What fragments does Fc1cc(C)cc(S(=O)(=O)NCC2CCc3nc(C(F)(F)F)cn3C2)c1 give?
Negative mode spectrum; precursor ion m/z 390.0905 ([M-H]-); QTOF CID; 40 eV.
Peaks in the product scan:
Abundant (30-100%): 148.025 188.019 [C7H7FNO2S-] 189.064 [C8H8F3N2-] 390.091 [C16H16F4N3O2S-]
Less abundant (5-30%): 109.045 [C7H6F-] 124.057 149.052 [C8H6FN2-] 173.008 [C7H6FO2S-]
Low abundance (0-5%): 125.040 129.047 169.059 [C8H7F2N2-]
